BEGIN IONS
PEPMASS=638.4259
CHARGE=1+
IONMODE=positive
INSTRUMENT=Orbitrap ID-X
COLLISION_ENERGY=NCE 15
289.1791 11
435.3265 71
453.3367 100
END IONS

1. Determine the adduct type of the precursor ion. [M+NH4]+
2. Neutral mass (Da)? 620.3924
3. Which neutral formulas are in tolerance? C35H56O9 (-0.6 ppm), C39H57ClN2S (-1.7 ppm), C30H58FN4O4PS (+3.3 ppm); 133 CHNOPSFCl formulas within 5 ppm
4. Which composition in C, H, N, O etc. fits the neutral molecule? C35H56O9
5. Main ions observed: 453.3367 C30H45O3+; 435.3265 C30H43O2+; 289.1791 C18H25O3+
6. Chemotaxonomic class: Steroids and steroid derivatives / Steroidal glycosides
7. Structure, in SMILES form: CC(=CCCC(C)C1CC(O)C2(C)C3CCC4C(C)(C)C(OC5OCC(O)C(O)C5O)CCC45CC35CC(O)C12C)C(=O)O
